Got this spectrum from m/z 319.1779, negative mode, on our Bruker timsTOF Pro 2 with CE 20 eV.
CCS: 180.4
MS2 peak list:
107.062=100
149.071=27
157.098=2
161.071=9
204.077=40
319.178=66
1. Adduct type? [M-H]-
2. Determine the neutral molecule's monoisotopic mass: 320.1848
3. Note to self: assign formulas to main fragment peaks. 204.077 C10H10N3O2-; 161.071 C9H9N2O-; 149.071 C8H9N2O-; 107.062 C6H7N2-
4. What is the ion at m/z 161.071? C9H9N2O-
5. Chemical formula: C16H24N4O3
6. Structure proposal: Cc1ccc(NC(=O)CCNC(=O)N2CC(C)OC(C)C2)nc1
